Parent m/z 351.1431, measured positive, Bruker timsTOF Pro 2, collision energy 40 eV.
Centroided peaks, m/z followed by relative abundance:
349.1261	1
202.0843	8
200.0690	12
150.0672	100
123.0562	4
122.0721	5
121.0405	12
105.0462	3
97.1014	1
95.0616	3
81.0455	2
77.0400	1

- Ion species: [M+H]+
- Elemental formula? C17H17F3N4O
- What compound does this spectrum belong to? 2-{2H,4H,5H,6H,7H-pyrazolo[4,3-c]pyridine-3-carbonyl}-6-(trifluoromethyl)-1,2,3,4-tetrahydroisoquinoline
- Write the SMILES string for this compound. O=C(c1[nH]nc2c1CNCC2)N1CCc2cc(C(F)(F)F)ccc2C1
